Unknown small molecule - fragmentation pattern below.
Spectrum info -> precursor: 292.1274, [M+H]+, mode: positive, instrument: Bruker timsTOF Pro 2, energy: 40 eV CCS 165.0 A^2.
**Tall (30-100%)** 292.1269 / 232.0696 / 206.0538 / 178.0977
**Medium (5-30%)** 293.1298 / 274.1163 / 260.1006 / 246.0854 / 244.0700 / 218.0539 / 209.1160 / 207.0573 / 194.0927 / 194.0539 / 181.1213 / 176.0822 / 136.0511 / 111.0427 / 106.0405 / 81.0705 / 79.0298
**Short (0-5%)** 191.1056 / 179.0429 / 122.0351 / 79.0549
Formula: C12H16F3N3O2
Smiles: CC1CN(c2ccc(OCC(F)(F)F)nn2)CC1CO
Name: [(3S,4S)-4-methyl-1-[6-(2,2,2-trifluoroethoxy)pyridazin-3-yl]pyrrolidin-3-yl]methanol
